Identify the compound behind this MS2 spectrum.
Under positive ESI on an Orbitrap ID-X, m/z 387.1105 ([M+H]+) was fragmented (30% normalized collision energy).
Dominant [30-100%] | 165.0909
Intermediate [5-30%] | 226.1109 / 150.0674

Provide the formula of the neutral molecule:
C20H19ClN2O4
Give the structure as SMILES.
COc1ccc(CCNC(=O)c2cc(-c3ccccc3Cl)on2)cc1OC
Which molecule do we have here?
5-(2-chlorophenyl)-N-[2-(3,4-dimethoxyphenyl)ethyl]-1,2-oxazole-3-carboxamide
